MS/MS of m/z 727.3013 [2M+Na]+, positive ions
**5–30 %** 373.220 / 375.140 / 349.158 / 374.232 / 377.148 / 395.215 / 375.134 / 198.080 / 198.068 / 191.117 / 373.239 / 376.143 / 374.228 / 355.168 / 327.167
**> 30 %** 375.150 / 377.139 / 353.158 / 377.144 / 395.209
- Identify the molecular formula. C18H25ClN2O3
- Formula, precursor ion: C36H50Cl2N4NaO6+
- Fragment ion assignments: 327.167 C17H24N2NaO3+; 198.068 C10H13ClNO+; 191.117 C9H16N2NaO+
- Structural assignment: COC1CCC(NC(=O)N2CCOC(c3ccc(Cl)cc3)C2)CC1
- Instrument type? Bruker timsTOF Pro 2
- Collision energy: 40 eV
- CCS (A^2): 270.4
